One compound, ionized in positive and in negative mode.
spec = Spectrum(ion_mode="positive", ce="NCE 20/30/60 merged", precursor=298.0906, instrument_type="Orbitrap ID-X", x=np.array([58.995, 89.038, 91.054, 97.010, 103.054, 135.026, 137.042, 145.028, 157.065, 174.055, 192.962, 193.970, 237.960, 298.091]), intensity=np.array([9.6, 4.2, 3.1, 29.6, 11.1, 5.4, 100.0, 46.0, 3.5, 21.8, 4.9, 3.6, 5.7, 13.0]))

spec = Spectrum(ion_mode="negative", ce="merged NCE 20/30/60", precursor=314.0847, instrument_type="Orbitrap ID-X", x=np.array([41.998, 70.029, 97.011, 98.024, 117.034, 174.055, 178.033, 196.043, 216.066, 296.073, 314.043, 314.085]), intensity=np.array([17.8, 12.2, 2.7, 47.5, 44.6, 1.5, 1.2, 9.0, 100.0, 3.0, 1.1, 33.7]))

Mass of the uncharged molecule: 315.0939 from 298.0906 as [M+H-H2O]+, 315.0920 from 314.0847 as [M-H]-.
Molecular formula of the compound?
C17H17NO3S
Identify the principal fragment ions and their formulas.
from the [M+H-H2O]+ precursor, 174.055 C10H8NO2+; 145.028 C9H5O2+; 137.042 C8H9S+; 103.054 C8H7+; 97.010 C5H5S+
Structural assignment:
o1c(C(=O)NCC(C)(O)Cc2ccsc2)cc2ccccc12
